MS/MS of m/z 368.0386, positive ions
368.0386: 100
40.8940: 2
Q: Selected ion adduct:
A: [M+H]+
Q: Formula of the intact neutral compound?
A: C18H14BrN3O
Q: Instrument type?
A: Orbitrap ID-X
Q: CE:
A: 20% (normalized)
